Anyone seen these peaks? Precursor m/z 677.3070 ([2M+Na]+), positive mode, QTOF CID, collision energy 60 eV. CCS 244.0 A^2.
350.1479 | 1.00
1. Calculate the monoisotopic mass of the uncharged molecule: 327.1583
2. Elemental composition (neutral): C18H21N3O3
3. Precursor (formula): C36H42N6NaO6+
4. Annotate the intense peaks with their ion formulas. 350.1479 C18H21N3NaO3+
